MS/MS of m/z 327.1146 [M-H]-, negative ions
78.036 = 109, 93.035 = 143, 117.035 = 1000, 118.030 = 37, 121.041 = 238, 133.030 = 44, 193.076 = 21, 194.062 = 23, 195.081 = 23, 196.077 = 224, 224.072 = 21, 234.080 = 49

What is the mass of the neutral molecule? 328.1212
So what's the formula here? C21H16N2O2
Main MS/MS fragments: 196.077 C13H10NO-, 121.041 C6H5N2O-, 117.035 C8H5O-
Assigned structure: N(C(=O)c1ccncc1)C(c1ccccc1)c1cc2ccccc2o1
Instrument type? Bruker timsTOF Pro 2
Energy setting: 40 eV
Collision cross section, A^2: 186.0
